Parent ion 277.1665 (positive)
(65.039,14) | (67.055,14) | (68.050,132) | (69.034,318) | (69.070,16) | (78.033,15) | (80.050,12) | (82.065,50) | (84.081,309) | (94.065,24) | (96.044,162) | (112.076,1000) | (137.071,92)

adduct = [M+H]+
neutral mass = 276.1586
candidate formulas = C11H21FN4O3 (-2.0 ppm), C14H20N4O2 (+2.2 ppm), C12H25N2O3P (-3.8 ppm), C13H25ClN2O2 (-4.5 ppm), C13H24O6 (+7.0 ppm); 8 CHNOPSFCl formulas within 10 ppm
formula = C14H20N4O2
smiles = COc1ncnc2c1CN(CCN1CCCC1=O)CC2
instrument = Bruker timsTOF Pro 2
collision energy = 60 eV
ccs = 164.6
